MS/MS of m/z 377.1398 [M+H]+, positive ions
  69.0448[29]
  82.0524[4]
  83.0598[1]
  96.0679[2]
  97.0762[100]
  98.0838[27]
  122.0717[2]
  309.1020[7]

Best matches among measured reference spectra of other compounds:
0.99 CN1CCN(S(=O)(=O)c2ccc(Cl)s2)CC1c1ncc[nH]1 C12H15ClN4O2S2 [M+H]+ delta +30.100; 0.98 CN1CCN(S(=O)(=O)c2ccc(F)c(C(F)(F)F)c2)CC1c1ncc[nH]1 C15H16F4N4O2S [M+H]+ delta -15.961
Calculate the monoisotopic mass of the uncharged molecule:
376.1318
Candidate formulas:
C16H20N6O3S (+2.0 ppm), C15H31Cl2O4P (-3.1 ppm), C20H22ClFN2O2 (-7.6 ppm), C14H19F3N6OS (+8.5 ppm); 121 CHNOPSFCl formulas within 10 ppm
Which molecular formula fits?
C16H20N6O3S
Key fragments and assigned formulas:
309.1020 C13H17N4O3S+, 98.0838 C5H10N2+, 97.0762 C5H9N2+, 82.0524 C4H6N2+, 69.0448 C3H5N2+
Detected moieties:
tertiary amine; sulfonamide; pyridine; piperazine; imidazole
Structure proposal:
CCc1noc2ncc(S(=O)(=O)N3CCN(C)C(c4ncc[nH]4)C3)cc12
Which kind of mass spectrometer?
Bruker timsTOF Pro 2
Which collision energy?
40 eV
CCS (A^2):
190.1
